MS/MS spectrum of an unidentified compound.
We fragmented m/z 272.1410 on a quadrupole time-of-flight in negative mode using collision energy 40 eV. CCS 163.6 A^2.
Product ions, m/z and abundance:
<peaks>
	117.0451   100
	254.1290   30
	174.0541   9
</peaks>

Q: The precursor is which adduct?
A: [M-H]-
Q: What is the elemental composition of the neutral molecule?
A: C15H19N3O2
Q: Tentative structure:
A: CCC1(O)CCCN(C(=O)c2cc3cccnc3[nH]2)C1
